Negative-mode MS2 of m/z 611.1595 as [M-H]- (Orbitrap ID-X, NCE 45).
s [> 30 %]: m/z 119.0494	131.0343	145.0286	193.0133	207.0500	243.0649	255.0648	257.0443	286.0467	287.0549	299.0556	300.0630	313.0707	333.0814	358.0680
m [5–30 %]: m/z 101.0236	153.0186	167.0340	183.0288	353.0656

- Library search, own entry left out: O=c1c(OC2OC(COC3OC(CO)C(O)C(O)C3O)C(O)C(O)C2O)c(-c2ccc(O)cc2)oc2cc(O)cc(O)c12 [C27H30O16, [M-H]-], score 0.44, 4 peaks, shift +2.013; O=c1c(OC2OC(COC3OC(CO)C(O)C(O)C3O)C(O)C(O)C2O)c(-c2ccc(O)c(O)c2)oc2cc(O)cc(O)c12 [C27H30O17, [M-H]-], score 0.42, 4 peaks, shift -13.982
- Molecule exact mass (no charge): 612.1690
- Give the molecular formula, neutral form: C27H32O16
- Classify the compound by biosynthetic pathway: Shikimates and Phenylpropanoids / Flavonoids / Chalcones
- Structural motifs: ketone, phenol, alcohol, benzene ring
- Name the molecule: Hydroxysafflor Yellow A
- Proposed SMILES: O=C1C(=C(O)C=Cc2ccc(O)cc2)C(O)=C(C2OC(CO)C(O)C(O)C2O)C(=O)C1(O)C1OC(CO)C(O)C(O)C1O
